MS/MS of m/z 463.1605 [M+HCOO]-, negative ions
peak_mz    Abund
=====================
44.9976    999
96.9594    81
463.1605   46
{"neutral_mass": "418.1628", "formula": "C22H26O8", "class": "Lignans, neolignans and related compounds > Aryltetralin lignans", "smiles": "OCC1C(c2cc(OC)c(OC)c(OC)c2)c2cc3c(cc2C(O)C1CO)OCO3", "name": "Picropodophyllol", "instrument": "Orbitrap ID-X", "collision_energy": "NCE 15"}
